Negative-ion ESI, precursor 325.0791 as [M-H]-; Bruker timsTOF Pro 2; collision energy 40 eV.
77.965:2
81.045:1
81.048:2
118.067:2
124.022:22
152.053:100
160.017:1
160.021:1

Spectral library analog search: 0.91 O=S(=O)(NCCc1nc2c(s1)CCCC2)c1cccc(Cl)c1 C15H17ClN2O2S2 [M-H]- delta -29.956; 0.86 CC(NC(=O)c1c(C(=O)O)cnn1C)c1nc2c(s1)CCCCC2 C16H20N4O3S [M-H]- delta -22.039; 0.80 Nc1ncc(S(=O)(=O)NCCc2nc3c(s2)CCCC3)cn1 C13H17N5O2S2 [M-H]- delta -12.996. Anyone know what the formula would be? C13H18N4O2S2. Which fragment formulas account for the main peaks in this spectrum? 152.053 C8H10NS-; 124.022 C6H6NS-. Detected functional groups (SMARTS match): sulfonamide, pyrazole, thiazole. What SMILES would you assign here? Cn1cc(S(=O)(=O)NCCc2nc3c(s2)CCCC3)cn1.
